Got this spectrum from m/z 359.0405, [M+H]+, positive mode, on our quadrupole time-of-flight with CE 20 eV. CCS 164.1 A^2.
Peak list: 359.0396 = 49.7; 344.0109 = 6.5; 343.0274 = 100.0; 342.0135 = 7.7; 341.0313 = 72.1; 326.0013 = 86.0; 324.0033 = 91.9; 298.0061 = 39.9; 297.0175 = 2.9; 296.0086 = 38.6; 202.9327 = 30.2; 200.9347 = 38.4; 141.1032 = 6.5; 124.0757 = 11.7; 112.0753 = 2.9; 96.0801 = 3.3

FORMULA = C14H16BrFN2O3
SMILES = O=C(N)CC1(O)CCCN(C(=O)c2cccc(F)c2Br)C1
